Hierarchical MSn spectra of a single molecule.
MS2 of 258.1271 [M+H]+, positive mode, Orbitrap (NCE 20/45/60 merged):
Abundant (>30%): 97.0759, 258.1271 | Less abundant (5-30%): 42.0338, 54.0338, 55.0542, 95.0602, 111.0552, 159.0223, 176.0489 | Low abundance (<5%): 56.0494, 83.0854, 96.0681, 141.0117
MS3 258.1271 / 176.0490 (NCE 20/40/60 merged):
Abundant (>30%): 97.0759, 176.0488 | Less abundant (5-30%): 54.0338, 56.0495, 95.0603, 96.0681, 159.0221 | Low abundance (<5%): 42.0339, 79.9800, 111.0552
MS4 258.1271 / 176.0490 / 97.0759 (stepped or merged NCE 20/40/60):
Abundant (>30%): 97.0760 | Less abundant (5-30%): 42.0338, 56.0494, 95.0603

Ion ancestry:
C11H20N3O2S+, minus C6H10 gives C5H10N3O2S+, minus HNO2S gives C5H9N2+
Formula: C11H19N3O2S
Smiles: Cc1n[nH]c(C)c1S(=O)(=O)NCC1CCCC1
